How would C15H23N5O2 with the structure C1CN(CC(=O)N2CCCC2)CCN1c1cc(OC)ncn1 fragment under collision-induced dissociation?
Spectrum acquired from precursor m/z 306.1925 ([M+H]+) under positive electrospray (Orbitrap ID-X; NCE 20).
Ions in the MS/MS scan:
| m/z | rel. int. | ion |
|---|---|---|
| 152.0819 | 39 | C7H10N3O+ |
| 178.0978 | 4 | C9H12N3O+ |
| 207.1244 | 58 | C10H15N4O+ |
| 306.1929 | 100 | C15H24N5O2+ |
